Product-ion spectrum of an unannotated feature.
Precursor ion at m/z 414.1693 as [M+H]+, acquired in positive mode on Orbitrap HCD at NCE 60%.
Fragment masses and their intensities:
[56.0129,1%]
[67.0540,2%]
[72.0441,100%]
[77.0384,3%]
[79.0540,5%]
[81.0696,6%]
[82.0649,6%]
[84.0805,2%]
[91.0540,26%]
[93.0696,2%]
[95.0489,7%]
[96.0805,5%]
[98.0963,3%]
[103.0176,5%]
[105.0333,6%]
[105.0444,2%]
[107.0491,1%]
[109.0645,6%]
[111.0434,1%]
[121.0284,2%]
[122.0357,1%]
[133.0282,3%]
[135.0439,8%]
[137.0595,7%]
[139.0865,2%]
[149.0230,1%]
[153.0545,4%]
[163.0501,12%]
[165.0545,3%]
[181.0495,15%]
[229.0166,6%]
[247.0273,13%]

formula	C18H27N3O6S
smiles	COC(=O)c1ccc(OC)c(S(=O)(=O)NCC2CCN(C(=O)N(C)C)CC2)c1
